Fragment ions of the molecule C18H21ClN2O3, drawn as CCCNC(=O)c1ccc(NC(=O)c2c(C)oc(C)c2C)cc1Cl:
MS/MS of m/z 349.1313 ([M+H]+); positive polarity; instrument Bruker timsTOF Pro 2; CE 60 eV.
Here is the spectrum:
strong (>30%): 137.060
medium (5-30%): 95.049 109.065 67.055 154.006 154.990 81.070
weak (<5%): 179.984
Collision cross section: 190.8
